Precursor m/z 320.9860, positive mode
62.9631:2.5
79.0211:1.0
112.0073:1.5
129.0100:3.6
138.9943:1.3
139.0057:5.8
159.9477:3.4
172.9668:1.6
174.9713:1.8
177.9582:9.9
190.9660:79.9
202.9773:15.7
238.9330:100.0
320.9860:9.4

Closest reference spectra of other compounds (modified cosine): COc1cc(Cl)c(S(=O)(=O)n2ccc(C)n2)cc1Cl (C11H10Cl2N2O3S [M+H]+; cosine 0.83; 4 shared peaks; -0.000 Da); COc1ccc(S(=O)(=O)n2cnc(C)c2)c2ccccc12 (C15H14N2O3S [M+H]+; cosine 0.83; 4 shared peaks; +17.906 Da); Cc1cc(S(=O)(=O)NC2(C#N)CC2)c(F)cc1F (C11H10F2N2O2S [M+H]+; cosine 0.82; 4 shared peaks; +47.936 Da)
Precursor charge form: [M+H]+
State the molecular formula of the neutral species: C11H10Cl2N2O3S
Precursor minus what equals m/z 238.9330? C4H6N2
Molecular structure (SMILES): S(=O)(=O)(c1ccc(Cl)c(Cl)c1OC)n1cnc(C)c1
MS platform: Orbitrap ID-X
Collision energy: 30% (normalized)
